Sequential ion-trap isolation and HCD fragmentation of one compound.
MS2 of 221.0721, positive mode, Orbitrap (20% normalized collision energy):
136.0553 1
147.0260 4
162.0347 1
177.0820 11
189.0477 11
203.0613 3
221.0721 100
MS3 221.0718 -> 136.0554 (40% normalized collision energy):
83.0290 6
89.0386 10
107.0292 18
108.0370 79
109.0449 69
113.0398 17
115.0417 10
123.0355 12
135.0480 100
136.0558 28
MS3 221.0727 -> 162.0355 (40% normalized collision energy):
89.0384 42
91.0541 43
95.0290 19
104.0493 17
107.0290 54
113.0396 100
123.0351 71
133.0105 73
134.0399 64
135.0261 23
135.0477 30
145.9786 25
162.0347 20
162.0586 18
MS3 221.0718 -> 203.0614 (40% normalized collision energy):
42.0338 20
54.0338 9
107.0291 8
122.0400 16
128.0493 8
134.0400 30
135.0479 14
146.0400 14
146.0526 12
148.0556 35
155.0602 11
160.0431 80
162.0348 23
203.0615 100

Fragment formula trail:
C11H10FN2O2+ -(C2H5NO)-> C9H5FNO+
C11H10FN2O2+ -(H2O)-> C11H8FN2O+
How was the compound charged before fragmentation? [M+H]+. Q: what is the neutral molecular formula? C11H9FN2O2. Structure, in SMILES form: Cc1nn(-c2cccc(F)c2)cc1C(=O)O.
